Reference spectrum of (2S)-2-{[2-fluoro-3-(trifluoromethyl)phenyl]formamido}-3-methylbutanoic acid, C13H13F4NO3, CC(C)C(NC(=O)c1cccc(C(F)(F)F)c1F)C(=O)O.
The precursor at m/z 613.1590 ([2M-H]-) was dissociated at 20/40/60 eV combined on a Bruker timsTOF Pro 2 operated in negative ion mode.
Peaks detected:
[
  163.0177 / 39
  182.0614 / 3
  242.0801 / 29
  306.0761 / 100
]
CCS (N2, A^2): 229.0
